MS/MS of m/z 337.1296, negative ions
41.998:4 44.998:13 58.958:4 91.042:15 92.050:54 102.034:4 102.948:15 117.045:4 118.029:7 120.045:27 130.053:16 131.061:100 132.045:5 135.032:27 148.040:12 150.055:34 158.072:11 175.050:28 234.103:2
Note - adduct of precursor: [M-H]-. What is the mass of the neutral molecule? 338.1379. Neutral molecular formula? C18H18N4O3. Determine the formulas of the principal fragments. 150.055 C8H8NO2-; 131.061 C8H7N2-; 92.050 C6H6N-. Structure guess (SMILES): COC(=O)c1ccccc1NC(=O)CNCn1cnc2ccccc21. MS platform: Orbitrap ID-X. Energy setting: NCE 60%.
